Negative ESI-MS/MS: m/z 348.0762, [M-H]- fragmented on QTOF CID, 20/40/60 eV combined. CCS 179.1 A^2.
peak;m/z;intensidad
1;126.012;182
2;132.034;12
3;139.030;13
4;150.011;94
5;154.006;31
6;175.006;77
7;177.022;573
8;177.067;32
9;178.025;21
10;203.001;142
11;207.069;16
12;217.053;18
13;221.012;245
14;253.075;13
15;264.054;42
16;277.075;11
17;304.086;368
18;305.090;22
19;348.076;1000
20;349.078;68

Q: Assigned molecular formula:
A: C16H16ClN3O4
Q: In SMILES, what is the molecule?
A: O=C(O)CC1CN(C(=O)c2cnn(-c3ccc(Cl)cc3)c2)CCO1
